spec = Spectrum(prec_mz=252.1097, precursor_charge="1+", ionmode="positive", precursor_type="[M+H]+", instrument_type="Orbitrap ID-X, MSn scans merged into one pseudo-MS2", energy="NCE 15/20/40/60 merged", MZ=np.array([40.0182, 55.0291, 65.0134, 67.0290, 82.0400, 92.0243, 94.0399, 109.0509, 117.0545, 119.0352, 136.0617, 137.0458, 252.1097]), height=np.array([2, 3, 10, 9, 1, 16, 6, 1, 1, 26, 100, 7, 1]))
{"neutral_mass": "251.1018", "candidate_formulas": "C10H13N5O3 (+2.3 ppm), C8H15F2N5S (+3.2 ppm), C10H21NO2S2 (+4.2 ppm), C8H18N3O4P (-4.3 ppm), C9H18ClN3O3 (-5.0 ppm); 6 CHNOPSFCl formulas within 5 ppm", "formula": "C10H13N5O3", "np_class": "Carbohydrates; Nucleosides; Purine nucleos(t)ides", "groups": "alcohol, imidazole, pyrimidine", "name": "2'-deoxyadenosine", "smiles": "Nc1ncnc2c1ncn2C1CC(O)C(CO)O1"}
